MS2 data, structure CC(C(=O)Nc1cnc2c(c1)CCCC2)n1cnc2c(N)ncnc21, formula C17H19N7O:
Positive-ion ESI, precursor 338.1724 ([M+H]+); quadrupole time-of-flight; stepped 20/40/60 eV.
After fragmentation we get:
ABUNDANT (30-100%): m/z 162.0784 [C7H8N5+] 175.1238 [C11H15N2+] 338.1744 [C17H20N7O+]
LESS ABUNDANT (5-30%): m/z 136.0626 [C5H6N5+] 145.0517 [C7H5N4+] 149.1080 [C9H13N2+]
LOW ABUNDANCE (0-5%): m/z 135.0676
